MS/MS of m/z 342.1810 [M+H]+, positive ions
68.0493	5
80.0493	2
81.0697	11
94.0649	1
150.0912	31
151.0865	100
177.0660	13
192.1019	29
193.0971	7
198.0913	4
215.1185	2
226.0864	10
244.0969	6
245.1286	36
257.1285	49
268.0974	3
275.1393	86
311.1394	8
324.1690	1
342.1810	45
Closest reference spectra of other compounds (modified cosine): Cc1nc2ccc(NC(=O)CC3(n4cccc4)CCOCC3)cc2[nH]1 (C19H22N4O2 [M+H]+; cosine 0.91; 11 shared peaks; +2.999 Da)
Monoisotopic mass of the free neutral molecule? 341.1739
Formula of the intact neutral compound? C19H23N3O3
Q: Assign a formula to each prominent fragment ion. 275.1393 C15H19N2O3+, 257.1285 C15H17N2O2+, 245.1286 C14H17N2O2+, 151.0865 C8H11N2O+, 150.0912 C9H12NO+
Notes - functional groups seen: amide; benzene ring
Structure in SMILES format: CNC(=O)c1cccc(NC(=O)CC2(n3cccc3)CCOCC2)c1
Which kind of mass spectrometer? Orbitrap ID-X
CE: 15% (normalized)
